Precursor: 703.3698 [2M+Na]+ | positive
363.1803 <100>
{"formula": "C19H24N4O2", "instrument": "Bruker timsTOF Pro 2", "collision_energy": "20 eV", "ccs": "264.3"}
